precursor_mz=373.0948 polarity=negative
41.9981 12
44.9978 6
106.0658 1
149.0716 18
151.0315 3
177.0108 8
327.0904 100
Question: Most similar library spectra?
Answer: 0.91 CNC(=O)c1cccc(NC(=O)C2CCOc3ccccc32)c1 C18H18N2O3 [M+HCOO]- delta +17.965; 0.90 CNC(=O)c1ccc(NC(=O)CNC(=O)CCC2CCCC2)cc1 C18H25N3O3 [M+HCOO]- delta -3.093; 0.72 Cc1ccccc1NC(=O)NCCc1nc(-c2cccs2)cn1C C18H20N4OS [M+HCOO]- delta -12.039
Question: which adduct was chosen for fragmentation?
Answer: [M+HCOO]-
Question: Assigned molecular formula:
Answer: C18H17ClN2O2
Question: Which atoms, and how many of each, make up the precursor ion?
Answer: C19H18ClN2O4-
Question: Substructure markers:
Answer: 41.9981 = cyanate
Question: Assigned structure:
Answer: Cc1ccc(NC(=O)C2CC2c2ccc(Cl)cc2)cc1C(N)=O
Question: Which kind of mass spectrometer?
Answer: Orbitrap ID-X
Question: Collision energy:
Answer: stepped or merged NCE 15/20/60
